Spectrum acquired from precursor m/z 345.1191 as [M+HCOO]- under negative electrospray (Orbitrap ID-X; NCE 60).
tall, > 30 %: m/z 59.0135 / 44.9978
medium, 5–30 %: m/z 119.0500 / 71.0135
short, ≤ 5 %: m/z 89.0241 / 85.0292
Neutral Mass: 300.1209
Precursor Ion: C15H21O9-
Fragments: 119.0500 C8H7O-; 71.0135 C3H3O2-; 59.0135 C2H3O2-; 44.9978 CHO2-
Diagnostic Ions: 59.0135 = acetate or sugar cross-ring ion
Formula: C14H20O7
Rdbe: 5
Class: Organooxygen compounds / Carbohydrates and carbohydrate conjugates
Np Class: Shikimates and Phenylpropanoids; Phenylethanoids (C6-C2)
Groups: phenol; alcohol; glycoside; benzene ring
Smiles: OCC1OC(OCCc2ccc(O)cc2)C(O)C(O)C1O
Name: Salidroside
Reported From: Rhodiola rosea, Rhodiola sachalinensis, Rhodiola quadrifida, Rhodiola crenulata, among others
